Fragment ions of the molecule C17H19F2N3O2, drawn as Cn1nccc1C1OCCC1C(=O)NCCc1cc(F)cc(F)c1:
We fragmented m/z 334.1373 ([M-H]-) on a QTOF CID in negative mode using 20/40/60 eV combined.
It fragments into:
["127.037","100"[C7H5F2-] "334.138","59"[C17H18F2N3O2-] "107.031","24"[C7H4F-] "194.093","10"[C9H12N3O2-] "87.024","8"[C7H3-] "84.046","2"[C4H6NO-]]
